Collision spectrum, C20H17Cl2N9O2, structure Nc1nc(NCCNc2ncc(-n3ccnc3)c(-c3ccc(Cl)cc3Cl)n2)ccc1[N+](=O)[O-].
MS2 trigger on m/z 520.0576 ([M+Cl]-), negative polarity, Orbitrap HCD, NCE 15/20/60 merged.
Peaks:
strong (>30%): 484.0791
medium (5-30%): 153.0418 179.0573 304.0153 520.0558
weak (<5%): 111.0201 136.0152
